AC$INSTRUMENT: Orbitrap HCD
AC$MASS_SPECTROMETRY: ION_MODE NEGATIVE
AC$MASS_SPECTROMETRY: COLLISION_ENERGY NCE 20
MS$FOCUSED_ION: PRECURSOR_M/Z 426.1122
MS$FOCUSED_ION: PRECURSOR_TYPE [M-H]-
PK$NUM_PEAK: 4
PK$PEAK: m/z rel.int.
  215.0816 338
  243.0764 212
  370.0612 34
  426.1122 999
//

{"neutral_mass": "427.1202", "formula": "C21H21N3O5S", "smiles": "COc1ccc(-c2c(C)noc2NC(C)=O)cc1S(=O)(=O)N1CCc2ccccc21", "name": "N-{4-[3-(2,3-DIHYDRO-1H-INDOLE-1-SULFONYL)-4-METHOXYPHENYL]-3-METHYL-1,2-OXAZOL-5-YL}ACETAMIDE"}
